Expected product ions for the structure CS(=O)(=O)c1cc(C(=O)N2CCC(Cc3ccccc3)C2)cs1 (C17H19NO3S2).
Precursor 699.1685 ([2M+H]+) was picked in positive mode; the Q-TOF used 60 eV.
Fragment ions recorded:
<pre>
    350.088: 100 [C17H20NO3S2+]
    188.968: 58 [C6H5O3S2+]
    160.113: 3 [C11H14N+]
</pre>
Collision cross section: 255.3
